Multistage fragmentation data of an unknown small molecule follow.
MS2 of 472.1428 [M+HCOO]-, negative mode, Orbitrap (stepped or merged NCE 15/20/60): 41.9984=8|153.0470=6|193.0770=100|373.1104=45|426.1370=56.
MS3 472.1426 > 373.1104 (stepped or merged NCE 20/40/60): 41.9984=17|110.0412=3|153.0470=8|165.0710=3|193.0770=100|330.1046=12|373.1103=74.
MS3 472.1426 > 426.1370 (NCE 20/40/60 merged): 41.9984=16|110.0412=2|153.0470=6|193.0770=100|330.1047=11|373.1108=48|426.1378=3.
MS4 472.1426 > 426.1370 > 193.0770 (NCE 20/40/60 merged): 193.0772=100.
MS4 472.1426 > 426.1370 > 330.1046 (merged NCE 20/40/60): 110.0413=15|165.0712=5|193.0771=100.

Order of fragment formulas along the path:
C25H19FN5O4- -(C4H5NO2)-> C21H14FN4O2-
C25H19FN5O4- -(CH2O2)-> C24H17FN5O2- -(C11H8FN3O2)-> C13H9N2-
C25H19FN5O4- -(CH2O2)-> C24H17FN5O2- -(C4H4N2O)-> C20H13FN3O-
1. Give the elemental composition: C24H18FN5O2
2. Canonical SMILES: N#CCCn1cc(C(=O)Nc2ccc(F)c(C(N)=O)c2)c(-c2cccc3ccccc23)n1
